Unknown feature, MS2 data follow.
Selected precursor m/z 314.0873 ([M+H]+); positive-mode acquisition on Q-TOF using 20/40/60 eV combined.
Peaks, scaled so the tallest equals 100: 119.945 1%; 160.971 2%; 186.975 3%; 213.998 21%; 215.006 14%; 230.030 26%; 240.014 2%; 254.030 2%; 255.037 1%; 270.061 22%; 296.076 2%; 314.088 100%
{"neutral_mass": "313.0790", "precursor_ion": "C13H21BrN3O+", "fragments": "270.061 C11H17BrN3+; 230.030 C8H13BrN3+; 213.998 C7H9BrN3+", "formula": "C13H20BrN3O", "rdbe": "5", "groups": "alcohol; aniline nitrogen; pyrimidine; aryl bromide", "smiles": "C1(CNc2nc(C(C)C)nc(C)c2Br)CC(O)C1"}
